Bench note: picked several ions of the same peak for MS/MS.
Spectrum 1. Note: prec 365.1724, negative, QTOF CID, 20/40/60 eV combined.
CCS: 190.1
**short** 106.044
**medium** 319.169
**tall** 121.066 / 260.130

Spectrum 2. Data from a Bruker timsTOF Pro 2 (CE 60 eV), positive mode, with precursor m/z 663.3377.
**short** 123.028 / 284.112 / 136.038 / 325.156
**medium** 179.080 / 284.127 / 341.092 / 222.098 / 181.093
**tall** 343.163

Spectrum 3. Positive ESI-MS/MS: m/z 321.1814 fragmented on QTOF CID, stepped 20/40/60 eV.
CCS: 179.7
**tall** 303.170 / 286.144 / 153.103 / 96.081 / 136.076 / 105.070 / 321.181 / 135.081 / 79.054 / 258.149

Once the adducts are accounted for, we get 320.1742 from 365.1724 as [M+HCOO]-; 320.1742 from 663.3377 as [2M+Na]+; 320.1741 from 321.1814 as [M+H]+.
1. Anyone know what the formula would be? C17H24N2O4
2. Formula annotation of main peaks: from the [2M+Na]+ precursor, 343.163 C17H24N2NaO4+; 284.127 C15H19NNaO3+; 179.080 C7H12N2NaO2+
3. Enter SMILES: CCc1ccc(OCC(=O)N2CCCC(O)(CC(N)=O)C2)cc1
